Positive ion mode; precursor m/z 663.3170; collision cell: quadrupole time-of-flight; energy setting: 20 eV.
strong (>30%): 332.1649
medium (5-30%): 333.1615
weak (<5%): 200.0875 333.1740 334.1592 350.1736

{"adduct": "[2M+H]+", "formula": "C15H18FN7O", "smiles": "Cc1nnnn1-c1cc(NCc2noc(CC(C)C)n2)ccc1F"}
